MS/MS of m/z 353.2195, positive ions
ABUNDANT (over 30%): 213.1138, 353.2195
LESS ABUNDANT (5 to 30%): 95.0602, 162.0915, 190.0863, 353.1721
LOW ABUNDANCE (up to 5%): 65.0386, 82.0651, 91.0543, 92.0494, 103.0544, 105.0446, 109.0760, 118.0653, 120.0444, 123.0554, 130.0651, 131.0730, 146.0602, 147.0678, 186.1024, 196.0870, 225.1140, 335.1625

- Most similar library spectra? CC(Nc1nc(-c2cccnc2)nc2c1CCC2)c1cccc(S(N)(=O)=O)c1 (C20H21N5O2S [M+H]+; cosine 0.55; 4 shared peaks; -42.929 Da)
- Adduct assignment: [M+Na]+
- Candidate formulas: C10H28F2N8O2 (-0.1 ppm), C20H30N2O2 (-1.4 ppm), C13H27FN8O (+3.3 ppm); 7 CHNOPSFCl formulas within 5 ppm
- Assigned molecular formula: C20H30N2O2
- Elemental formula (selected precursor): C20H30N2NaO2+
- Which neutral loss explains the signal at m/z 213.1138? C6H15NNaO
- SMILES: CC(C)(C)CC(=O)NCC(=O)N1CCCC1CCc1ccccc1
- Instrument: Orbitrap ID-X, MSn scans merged into one pseudo-MS2
- Collision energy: NCE 20/40/45/60 merged
